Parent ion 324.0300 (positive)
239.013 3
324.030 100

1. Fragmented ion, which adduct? [M+H-H2O]+
2. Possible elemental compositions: C14H13Cl2N3O3 (-0.3 ppm), C18H12FNOS2 (-3.4 ppm), C14H9F2NO7 (-4.2 ppm); 54 CHNOPSFCl formulas within 5 ppm
3. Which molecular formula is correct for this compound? C14H13Cl2N3O3
4. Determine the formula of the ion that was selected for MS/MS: C14H12Cl2N3O2+
5. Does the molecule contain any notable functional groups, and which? ketone, benzene ring, pyrimidine, aryl chloride
6. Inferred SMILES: Cn1c(NCC(=O)c2ccc(Cl)cc2Cl)cc(=O)n(C)c1=O
7. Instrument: Orbitrap ID-X
8. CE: 20% (normalized)
